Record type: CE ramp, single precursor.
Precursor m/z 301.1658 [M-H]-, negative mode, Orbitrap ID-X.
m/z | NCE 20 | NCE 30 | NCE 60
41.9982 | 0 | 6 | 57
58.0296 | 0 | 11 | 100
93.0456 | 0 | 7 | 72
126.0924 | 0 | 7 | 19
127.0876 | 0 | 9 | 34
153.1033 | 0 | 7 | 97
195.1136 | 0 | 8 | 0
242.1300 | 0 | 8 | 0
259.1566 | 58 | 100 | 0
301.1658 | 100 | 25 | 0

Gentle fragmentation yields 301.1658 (C16H21N4O2-) as the main ion, while stronger fragmentation makes 58.0296 (C2H4NO-) the main ion.
Fragments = 259.1566 C14H19N4O-; 153.1033 C8H13N2O-; 127.0876 C6H11N2O-; 126.0924 C7H12NO-; 93.0456 C5H5N2-; 58.0296 C2H4NO-; 41.9982 CNO-
Formula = C16H22N4O2
Smiles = CC(=O)N1CCC(C(=O)NC2CN(c3ccccn3)C2)CC1
